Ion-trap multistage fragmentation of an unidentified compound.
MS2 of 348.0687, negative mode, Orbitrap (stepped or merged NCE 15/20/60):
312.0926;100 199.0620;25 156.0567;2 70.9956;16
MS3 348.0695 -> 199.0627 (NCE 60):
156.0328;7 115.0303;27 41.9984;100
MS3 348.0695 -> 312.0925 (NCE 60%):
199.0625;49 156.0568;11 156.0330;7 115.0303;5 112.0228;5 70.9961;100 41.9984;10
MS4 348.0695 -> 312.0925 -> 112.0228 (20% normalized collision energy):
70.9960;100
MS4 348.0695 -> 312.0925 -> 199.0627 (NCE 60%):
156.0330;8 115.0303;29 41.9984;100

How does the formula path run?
C15H15ClN5OS- -(C5H8ClNS)-> C10H7N4O-
C15H15ClN5OS- -(ClH)-> C15H14N5OS- -(C10H8N4O)-> C5H6NS-
C15H15ClN5OS- -(ClH)-> C15H14N5OS- -(C5H7NS)-> C10H7N4O-
{"adduct": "[M+Cl]-", "formula": "C15H15N5OS", "smiles": "Cc1nc(-c2cccc(NC(=O)c3sc(C)nc3C)c2)n[nH]1"}
